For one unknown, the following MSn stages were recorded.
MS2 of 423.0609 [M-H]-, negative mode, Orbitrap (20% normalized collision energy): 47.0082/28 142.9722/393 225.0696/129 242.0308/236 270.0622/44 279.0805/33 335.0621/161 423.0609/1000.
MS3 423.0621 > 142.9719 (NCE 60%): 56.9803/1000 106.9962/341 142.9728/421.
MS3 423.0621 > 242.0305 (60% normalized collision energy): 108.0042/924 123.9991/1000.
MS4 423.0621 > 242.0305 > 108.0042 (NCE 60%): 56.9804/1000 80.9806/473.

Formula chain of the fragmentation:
C19H20ClN2O3S2- -(C13H16N2O3S)-> C6H4ClS-
Question: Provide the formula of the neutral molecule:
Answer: C19H21ClN2O3S2
Question: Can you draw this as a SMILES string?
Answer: CC(Sc1ccc(Cl)cc1)C(=O)Nc1ccc(S(=O)(=O)N2CCCC2)cc1
